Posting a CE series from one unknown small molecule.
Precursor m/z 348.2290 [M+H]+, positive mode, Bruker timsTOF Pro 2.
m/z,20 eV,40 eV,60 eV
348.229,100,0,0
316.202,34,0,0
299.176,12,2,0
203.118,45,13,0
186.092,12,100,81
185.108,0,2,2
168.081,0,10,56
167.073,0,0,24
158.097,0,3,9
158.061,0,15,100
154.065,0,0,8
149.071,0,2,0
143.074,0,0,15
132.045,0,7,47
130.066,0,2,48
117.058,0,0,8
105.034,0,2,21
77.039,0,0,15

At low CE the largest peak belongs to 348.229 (C19H30N3O3+); by high CE, 158.061 (C10H8NO+) is largest.
{"fragments": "316.202 C18H26N3O2+; 299.176 C18H23N2O2+; 203.118 C12H15N2O+; 186.092 C12H12NO+; 168.081 C12H10N+; 167.073 C12H9N+; 158.061 C10H8NO+; 143.074 C10H9N+", "formula": "C19H29N3O3", "smiles": "O(C)C1(CNC2CCCN(c3ccccc3C(N)=O)C2)CCOCC1"}
